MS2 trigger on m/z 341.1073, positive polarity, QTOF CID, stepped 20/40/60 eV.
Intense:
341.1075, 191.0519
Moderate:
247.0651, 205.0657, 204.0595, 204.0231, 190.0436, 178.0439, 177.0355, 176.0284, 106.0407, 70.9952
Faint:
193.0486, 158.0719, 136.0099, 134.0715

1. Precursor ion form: [M+H]+
2. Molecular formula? C17H16N4O2S
3. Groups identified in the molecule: amide; benzene ring; thiazole; pyrimidine
4. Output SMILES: Cc1nc(-c2ncccn2)sc1C(=O)NCCOc1ccccc1
